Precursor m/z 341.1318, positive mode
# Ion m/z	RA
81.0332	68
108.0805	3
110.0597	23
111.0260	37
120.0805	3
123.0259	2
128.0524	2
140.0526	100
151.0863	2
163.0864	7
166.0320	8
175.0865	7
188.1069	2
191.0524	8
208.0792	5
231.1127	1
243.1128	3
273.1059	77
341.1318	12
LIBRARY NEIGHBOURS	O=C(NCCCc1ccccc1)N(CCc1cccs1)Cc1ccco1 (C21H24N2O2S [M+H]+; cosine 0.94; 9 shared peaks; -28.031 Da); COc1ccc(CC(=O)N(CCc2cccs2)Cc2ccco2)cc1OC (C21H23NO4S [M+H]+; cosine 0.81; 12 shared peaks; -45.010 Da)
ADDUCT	[M+H]+
CANDIDATE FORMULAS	C19H20N2O2S (-0.1 ppm), C18H22ClFO3 (+1.1 ppm), C14H15F3N6O (-4.2 ppm), C17H25O3PS (-4.9 ppm); 36 CHNOPSFCl formulas within 5 ppm
FORMULA	C19H20N2O2S
SMILES	Cc1ccccc1NC(=O)N(CCc1cccs1)Cc1ccco1
INSTRUMENT	Orbitrap ID-X
COLLISION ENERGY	NCE 20%
